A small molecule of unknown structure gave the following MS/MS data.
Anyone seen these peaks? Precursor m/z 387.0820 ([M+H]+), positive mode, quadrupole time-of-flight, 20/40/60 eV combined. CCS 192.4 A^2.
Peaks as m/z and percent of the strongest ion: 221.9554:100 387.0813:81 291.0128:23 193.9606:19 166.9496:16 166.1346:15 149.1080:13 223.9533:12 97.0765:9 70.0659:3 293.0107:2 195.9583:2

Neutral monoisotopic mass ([M+H]+): 387.0820 - 1.0073 = 386.0747 Da
Elemental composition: C18H19BrN4O, +1.3 ppm, RDBE 11.
Here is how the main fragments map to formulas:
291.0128 C13H12BrN2O+, loss of C5H8N2
221.9554 C9H5BrNO+, loss of C9H15N3
193.9606 C8H5BrN+, loss of C10H15N3O
166.1346 C9H16N3+, loss of C9H4BrNO
149.1080 C9H13N2+, loss of C9H7BrN2O
97.0765 C5H9N2+, loss of C13H11BrN2O
Structural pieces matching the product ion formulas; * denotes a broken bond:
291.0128 *C1CCCN1C(=O)c1cc2c(Br)cccc2[nH]1
221.9554 *C(=O)c1cc2c(Br)cccc2[nH]1
193.9606 *c1cc2c(Br)cccc2[nH]1
166.1346 *N1CCCC1c1cn(C)nc1C
All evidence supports C18H19BrN4O with the connectivity Cc1nn(C)cc1C1CCCN1C(=O)c1cc2c(Br)cccc2[nH]1.
